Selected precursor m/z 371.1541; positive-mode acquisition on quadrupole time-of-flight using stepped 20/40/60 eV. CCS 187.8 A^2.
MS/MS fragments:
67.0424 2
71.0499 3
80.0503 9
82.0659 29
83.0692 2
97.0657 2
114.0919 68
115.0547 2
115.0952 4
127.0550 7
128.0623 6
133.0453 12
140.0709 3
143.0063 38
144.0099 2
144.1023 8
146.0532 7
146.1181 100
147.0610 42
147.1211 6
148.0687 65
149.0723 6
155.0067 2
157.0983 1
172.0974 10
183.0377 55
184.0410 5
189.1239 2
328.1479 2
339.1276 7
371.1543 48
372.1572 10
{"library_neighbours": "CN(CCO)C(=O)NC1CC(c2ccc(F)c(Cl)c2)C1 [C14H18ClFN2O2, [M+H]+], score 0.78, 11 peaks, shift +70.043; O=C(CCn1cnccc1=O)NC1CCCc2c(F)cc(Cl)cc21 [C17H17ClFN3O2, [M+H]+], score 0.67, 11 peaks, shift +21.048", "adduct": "[M+H]+", "formula": "C18H24ClFN2O3", "fragments": "183.0377 C10H9ClF+, 148.0687 C10H9F+, 147.0610 C10H8F+, 146.1181 C7H16NO2+, 143.0063 C7H5ClF+, 133.0453 C9H6F+, 114.0919 C6H12NO+, 82.0659 C5H8N+", "groups": "methoxy, urea, benzene ring, pyrrolidine, aryl fluoride, aryl chloride", "smiles": "c1(Cl)cc(C(NC(=O)N2CC(OC)CC2COC)C2CC2)ccc1F"}
